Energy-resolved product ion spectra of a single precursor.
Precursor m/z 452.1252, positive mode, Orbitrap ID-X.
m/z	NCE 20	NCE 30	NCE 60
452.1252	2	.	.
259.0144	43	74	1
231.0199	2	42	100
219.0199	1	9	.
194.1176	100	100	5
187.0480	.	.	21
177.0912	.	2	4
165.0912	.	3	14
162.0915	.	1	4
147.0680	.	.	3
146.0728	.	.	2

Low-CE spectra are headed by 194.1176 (C11H16NO2+); high-CE spectra are headed by 231.0199 (C9H6F3N2S+).
ADDUCT	[M+H]+
FORMULA	C21H20F3N3O3S
SMILES	COc1cc2c(cc1OC)CN(C(=O)CSc1nc(C)cc(C(F)(F)F)c1C#N)CC2
